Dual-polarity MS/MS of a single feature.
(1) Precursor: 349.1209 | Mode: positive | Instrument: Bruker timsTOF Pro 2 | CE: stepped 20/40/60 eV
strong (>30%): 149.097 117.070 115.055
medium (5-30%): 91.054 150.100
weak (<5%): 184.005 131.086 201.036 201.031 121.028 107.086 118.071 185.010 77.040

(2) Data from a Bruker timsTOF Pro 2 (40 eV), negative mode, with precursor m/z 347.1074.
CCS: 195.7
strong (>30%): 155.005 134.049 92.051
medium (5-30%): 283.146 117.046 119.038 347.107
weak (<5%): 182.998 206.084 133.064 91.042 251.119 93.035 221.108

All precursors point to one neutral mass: 348.1136 from 349.1209 as [M+H]+; 348.1147 from 347.1074 as [M-H]-.
1. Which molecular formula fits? C17H20N2O4S
2. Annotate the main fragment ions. from the [M+H]+ precursor, 184.005 C7H6NO3S+, 149.097 C10H13O+, 131.086 C10H11+, 117.070 C9H9+, 115.055 C9H7+
3. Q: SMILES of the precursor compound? COCC(C)(NC(=O)c1ccc(S(N)(=O)=O)cc1)c1ccccc1
